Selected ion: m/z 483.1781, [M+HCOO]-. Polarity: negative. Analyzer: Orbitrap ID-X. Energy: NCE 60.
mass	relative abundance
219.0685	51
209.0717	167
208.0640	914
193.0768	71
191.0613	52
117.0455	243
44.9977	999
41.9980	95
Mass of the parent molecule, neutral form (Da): 438.1804
Formulas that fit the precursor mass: C25H22N6O2 (-1.2 ppm), C14H33ClF2N6OS2 (-3.4 ppm), C23H35O2PS2 (-3.9 ppm), C18H32F5O2PS (+4.1 ppm), C17H29ClF2N6OS (+4.3 ppm); 102 CHNOPSFCl formulas within 5 ppm
Assigned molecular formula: C25H22N6O2
Proposed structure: COc1ccccc1-n1nnc(C(=O)NCCc2c[nH]c3ccccc23)c1-c1ccccn1
